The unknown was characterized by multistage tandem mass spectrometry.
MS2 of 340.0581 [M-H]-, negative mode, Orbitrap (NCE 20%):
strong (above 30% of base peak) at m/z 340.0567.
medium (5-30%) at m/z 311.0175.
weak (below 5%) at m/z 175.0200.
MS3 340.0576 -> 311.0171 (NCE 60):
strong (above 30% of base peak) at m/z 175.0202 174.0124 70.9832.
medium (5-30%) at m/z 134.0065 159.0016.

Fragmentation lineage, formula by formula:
C17H14N3OS2- -(C2H5)-> C15H9N3OS2-
- Assigned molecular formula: C17H15N3OS2
- 2D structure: c1ncccc1-c1csc(NC(=O)c2ccc(SCC)cc2)n1
